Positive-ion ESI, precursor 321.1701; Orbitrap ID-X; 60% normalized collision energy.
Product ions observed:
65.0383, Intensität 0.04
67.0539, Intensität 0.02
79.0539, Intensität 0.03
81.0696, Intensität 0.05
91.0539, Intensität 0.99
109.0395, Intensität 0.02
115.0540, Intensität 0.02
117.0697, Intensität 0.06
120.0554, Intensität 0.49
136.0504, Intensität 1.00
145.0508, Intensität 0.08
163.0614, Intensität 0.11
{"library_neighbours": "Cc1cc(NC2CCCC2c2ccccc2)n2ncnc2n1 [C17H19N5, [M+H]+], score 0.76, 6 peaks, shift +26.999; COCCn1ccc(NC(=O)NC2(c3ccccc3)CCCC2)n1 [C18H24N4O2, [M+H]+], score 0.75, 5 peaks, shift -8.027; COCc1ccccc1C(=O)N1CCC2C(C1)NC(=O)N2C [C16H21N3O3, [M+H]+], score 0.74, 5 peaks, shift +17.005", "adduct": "[M+H]+", "neutral_mass": "320.1637", "formula": "C19H20N4O", "fragments": "163.0614 C7H7N4O+, 145.0508 C7H5N4+, 120.0554 C6H6N3+, 117.0697 C9H9+, 91.0539 C7H7+, 81.0696 C6H9+, 65.0383 C5H5+", "groups": "amide, benzene ring, imidazole", "smiles": "O=C(NCC1(Cc2ccccc2)CCC1)c1nccn2ccnc12"}
